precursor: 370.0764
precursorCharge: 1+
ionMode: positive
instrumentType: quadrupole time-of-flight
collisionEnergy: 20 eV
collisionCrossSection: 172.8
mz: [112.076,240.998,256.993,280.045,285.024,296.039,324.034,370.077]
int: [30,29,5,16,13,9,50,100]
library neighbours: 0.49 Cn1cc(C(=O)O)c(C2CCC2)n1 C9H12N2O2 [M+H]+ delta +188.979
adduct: [M+H]+
formula: C15H20BrN3O3
smiles: O=C1CCCN1CCN(C)c1ccc(Br)c(C(=O)OCC)n1
